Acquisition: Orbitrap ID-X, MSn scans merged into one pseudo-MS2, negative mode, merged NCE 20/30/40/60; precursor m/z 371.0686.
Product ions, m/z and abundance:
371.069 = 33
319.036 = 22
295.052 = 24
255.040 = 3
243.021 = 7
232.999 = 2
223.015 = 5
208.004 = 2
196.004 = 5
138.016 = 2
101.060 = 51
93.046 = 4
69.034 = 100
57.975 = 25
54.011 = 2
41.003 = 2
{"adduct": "[M-H]-", "formula": "C16H15F3N2O3S", "fragments": "319.036 C15H9F2N2O2S-, 295.052 C14H10F3N2S-, 243.021 C10H6F3N2S-, 101.060 C5H9O2-, 69.034 C4H5O-", "smiles": "CCC(C(=O)Nc1nc(-c2c(F)cc(F)cc2F)c(C)s1)C(=O)OC"}
